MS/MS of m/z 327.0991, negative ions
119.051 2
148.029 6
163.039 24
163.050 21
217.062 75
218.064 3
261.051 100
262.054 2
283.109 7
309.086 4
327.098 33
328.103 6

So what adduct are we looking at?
[M-H]-
Candidate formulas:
C23H14F2 (+0.1 ppm), C17H16N2O5 (+1.4 ppm), C10H21N2O8P (+8.6 ppm), C13H26FO2PS2 (-9.8 ppm); 67 CHNOPSFCl formulas within 10 ppm
Based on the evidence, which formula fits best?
C17H16N2O5
Write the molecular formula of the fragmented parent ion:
C17H15N2O5-
Determine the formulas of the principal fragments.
309.086 C17H13N2O4-; 283.109 C16H15N2O3-; 261.051 C12H9N2O5-; 217.062 C11H9N2O3-; 163.050 C8H7N2O2-; 163.039 C9H7O3-; 148.029 C7H4N2O2-
Equivalents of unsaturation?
11
Candidate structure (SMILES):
Cn1c(=O)oc2cc(NC(=O)C3C4C=CC(C4)C3C(=O)O)ccc21
Name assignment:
3-[(3-methyl-2-oxo-2,3-dihydro-1,3-benzoxazol-6-yl)carbamoyl]bicyclo[2.2.1]hept-5-ene-2-carboxylic acid
Instrument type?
Bruker timsTOF Pro 2
Energy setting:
20 eV
CCS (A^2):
179.1
